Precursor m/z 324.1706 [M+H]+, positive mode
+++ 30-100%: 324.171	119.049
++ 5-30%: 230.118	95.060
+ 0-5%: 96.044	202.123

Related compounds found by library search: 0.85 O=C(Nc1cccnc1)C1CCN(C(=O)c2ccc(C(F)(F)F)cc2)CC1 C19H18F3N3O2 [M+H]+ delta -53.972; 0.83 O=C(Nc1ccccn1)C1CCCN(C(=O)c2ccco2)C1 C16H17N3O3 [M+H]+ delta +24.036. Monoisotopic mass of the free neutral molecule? 323.1634. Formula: C19H21N3O2. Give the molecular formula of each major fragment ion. 230.118 C14H16NO2+, 119.049 C8H7O+, 95.060 C5H7N2+. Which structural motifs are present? amide; benzene ring; pyridine; piperidine. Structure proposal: Cc1ccc(C(=O)N2CCCC(C(=O)Nc3ccncc3)C2)cc1. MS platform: Orbitrap ID-X. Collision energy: NCE 20%.
